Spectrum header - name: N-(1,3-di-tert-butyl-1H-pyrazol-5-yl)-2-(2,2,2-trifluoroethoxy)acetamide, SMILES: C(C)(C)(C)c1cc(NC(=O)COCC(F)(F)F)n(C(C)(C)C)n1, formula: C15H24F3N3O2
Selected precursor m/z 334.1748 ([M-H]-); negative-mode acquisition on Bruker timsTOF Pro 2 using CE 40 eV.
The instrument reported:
**MEDIUM** 79.000 [C2HF2O-], 123.092 [C7H11N2-], 150.103 [C8H12N3-], 162.103 [C9H12N3-], 168.094, 178.098 [C9H12N3O-], 190.098 [C10H12N3O-], 218.093, 238.099 [C11H13FN3O2-], 250.156 [C13H20N3O2-], 314.168 [C15H22F2N3O2-]
**STRONG** 138.103 [C7H12N3-], 148.088 [C8H10N3-], 164.083 [C8H10N3O-], 194.093 [C9H12N3O2-], 218.166 [C13H20N3-], 246.161 [C14H20N3O-], 274.156 [C15H20N3O2-], 278.112 [C11H15F3N3O2-], 334.175 [C15H23F3N3O2-]
